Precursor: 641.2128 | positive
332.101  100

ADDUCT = [2M+Na]+
FORMULA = C17H15N3O3
INSTRUMENT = Bruker timsTOF Pro 2
COLLISION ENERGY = 20 eV
CCS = 251.8
